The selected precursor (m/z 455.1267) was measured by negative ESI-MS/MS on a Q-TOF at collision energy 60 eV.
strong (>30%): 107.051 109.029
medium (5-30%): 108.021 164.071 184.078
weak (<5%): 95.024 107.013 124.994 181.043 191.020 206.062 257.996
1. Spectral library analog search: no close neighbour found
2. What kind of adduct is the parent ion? [M+HCOO]-
3. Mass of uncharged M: 410.1300
4. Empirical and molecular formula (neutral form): C22H22N2O4S
5. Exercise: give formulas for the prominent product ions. 164.071 C9H10NO2-, 109.029 C6H5O2-, 108.021 C6H4O2-, 107.051 C7H7O-
6. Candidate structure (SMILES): Cc1ccc(OCc2nc(CC(=O)NCC3COc4ccccc4O3)cs2)cc1
